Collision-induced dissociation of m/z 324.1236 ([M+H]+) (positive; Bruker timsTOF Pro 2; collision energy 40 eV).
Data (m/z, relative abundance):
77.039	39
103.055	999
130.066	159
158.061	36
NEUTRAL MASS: 323.1158
CANDIDATE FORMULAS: C12H23ClN3O3P (-0.7 ppm), C14H20F3NO2S (-1.1 ppm), C19H17NO4 (+1.8 ppm), C9H15F2N7O4 (+3.0 ppm), C9H18FN7O3S (-3.9 ppm); 51 CHNOPSFCl formulas within 10 ppm
FORMULA: C19H17NO4
DIAGNOSTIC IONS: 77.039 = phenyl
SMILES: COC(=O)Cc1ccc(OCc2coc(-c3ccccc3)n2)cc1
NAME: methyl 2-{4-[(2-phenyl-1,3-oxazol-4-yl)methoxy]phenyl}acetate
